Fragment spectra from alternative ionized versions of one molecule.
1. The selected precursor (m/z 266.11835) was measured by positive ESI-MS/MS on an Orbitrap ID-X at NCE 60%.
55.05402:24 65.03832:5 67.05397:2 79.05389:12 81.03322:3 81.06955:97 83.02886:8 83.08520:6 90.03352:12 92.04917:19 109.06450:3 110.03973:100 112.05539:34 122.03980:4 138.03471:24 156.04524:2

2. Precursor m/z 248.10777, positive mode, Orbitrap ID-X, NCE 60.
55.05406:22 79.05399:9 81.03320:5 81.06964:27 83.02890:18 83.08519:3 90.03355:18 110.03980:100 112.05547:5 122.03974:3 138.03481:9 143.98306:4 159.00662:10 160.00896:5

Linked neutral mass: 265.1111 from 266.11835 as [M+H]+; 265.1111 from 248.10777 as [M+H-H2O]+
{"formula": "C14H16FNO3", "fragments": "from the [M+H]+ precursor, 138.03471 C7H5FNO+; 112.05539 C6H7FN+; 110.03973 C6H5FN+; 81.06955 C6H9+; 55.05402 C4H7+", "smiles": "O=C(O)C1CCCCC1C(=O)Nc1ccccc1F"}
